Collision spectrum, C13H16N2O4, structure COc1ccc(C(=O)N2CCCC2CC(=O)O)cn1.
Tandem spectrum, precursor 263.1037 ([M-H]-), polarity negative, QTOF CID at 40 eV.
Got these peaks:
151.0505:2[C7H7N2O2-] 149.0356:2[C7H5N2O2-] 108.0455:100[C6H6NO-] 93.0222:9[C5H3NO-] 76.0196:42[C5H2N-]
CCS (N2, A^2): 166.0
